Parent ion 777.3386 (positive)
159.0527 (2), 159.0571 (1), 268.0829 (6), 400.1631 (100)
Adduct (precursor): [2M+Na]+
Elemental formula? C22H23N3O3
Precursor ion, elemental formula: C44H46N6NaO6+
Contained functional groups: amide; methoxy; aniline nitrogen; benzene ring; pyridine; furan
Structure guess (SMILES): COc1ccncc1CNC(=O)c1occc1CN1c2ccccc2CC1C
Instrument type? Bruker timsTOF Pro 2
Energy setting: 20/40/60 eV combined
Collision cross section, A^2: 267.5
